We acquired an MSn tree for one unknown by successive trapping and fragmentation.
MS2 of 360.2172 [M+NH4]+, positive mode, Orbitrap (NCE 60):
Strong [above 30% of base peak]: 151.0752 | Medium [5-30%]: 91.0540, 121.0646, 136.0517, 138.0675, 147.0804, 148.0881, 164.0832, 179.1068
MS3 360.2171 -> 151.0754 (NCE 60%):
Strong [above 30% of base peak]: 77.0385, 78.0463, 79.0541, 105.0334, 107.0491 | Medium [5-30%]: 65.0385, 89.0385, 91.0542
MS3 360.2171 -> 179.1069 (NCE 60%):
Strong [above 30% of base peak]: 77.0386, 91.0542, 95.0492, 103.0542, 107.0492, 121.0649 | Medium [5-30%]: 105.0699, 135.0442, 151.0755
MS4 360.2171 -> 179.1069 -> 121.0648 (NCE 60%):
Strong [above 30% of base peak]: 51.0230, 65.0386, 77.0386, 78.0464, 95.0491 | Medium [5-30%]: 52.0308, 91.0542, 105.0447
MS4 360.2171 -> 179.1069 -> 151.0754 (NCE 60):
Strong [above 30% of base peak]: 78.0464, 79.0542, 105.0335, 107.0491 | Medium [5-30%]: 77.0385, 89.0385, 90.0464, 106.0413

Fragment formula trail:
C21H30NO4+ -(C12H19NO2)-> C9H11O2+
C21H30NO4+ -(C10H15NO2)-> C11H15O2+ -(C3H6O)-> C8H9O+
C21H30NO4+ -(C10H15NO2)-> C11H15O2+ -(C2H4)-> C9H11O2+
formula	C21H26O4
smiles	C=CCc1ccc(OC(C)Cc2ccc(OC)c(OC)c2)c(OC)c1
